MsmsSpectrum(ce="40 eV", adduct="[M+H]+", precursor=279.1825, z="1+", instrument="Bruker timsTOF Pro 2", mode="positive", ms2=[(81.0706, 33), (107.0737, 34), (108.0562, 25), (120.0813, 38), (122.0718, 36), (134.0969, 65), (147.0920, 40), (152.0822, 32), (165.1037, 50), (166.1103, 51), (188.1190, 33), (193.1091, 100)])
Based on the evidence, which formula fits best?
C14H22N4O2
Candidate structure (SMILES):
CN(C)C(=O)c1cncc(N(C)CC2CCCC2O)n1
